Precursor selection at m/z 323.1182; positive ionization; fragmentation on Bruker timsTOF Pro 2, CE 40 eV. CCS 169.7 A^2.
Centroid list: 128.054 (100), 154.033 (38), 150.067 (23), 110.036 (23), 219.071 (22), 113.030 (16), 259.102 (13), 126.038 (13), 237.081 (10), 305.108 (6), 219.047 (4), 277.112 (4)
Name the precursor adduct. [M+H]+
Monoisotopic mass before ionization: 322.1100
Deduce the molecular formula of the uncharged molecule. C14H18N4O3S
Which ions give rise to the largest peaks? 259.102 C13H15N4S+; 219.071 C10H11N4S+; 154.033 C7H8NOS+; 150.067 C7H8N3O+; 128.054 C6H10NS+; 126.038 C6H8NS+; 113.030 C5H7NS+; 110.036 C4H4N3O+
SMILES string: CC(C)(C(=O)O)n1ccc(NC(=O)c2sc(CC)nc2C)n1
